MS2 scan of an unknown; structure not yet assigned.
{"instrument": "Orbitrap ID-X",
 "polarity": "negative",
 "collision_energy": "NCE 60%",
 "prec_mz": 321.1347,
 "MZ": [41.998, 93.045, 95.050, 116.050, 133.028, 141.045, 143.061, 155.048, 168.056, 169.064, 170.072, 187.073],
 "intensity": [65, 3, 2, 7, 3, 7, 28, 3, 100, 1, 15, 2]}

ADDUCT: [M-H]-
FORMULA: C18H18N4O2
SMILES: Cc1cc(C(=O)N2CCc3[nH]cnc3C2c2cccnc2)oc1C
